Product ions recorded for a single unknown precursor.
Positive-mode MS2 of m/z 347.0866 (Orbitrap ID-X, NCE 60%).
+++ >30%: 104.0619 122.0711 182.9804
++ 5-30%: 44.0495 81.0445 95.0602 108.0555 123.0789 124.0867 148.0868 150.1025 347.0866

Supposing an [M+H]+ ion, M works out to 347.0866 - 1.0073 = 346.0793 Da.
Elemental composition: C16H19BrN4, 0.0 ppm, RDBE 9.
Given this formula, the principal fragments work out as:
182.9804 C8H8Br+, loss of C8H12N4
123.0789 C6H9N3+, loss of C10H11BrN
122.0711 C6H8N3+, loss of C10H12BrN
104.0619 C8H8+, loss of C8H12BrN4
95.0602 C5H7N2+, loss of C11H13BrN2
Substructures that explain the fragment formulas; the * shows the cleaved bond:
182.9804 *CCc1ccc(Br)cc1
104.0619 *CCc1ccc(*)cc1
95.0602 *CN1CCN(*)CC1
Record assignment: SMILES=Brc1ccc(CCN2CCN(c3ccncn3)CC2)cc1; formula=C16H19BrN4
